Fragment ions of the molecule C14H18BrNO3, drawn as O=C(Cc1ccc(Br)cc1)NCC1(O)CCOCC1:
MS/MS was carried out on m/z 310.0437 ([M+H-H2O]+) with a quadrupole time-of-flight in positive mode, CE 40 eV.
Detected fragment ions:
67.0540:75 69.0706:81 77.0386:90 79.0545:159 81.0578:45 84.0810:307 90.0462:58 96.0807:316 97.0650:963 114.0915:130 168.9651:999
CCS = 166.8
